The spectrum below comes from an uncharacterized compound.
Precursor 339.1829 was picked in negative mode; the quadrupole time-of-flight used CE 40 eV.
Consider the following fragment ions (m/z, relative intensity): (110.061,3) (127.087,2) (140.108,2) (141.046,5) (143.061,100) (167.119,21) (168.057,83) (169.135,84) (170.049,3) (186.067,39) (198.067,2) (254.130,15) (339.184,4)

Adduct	[M-H]-
Neutral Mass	340.1899
Formula	C19H24N4O2
Groups	amide, benzene ring, piperidine, imidazole
Smiles	CCCNC(=O)C1CCN(C(=O)c2ccccc2-c2ncc[nH]2)CC1
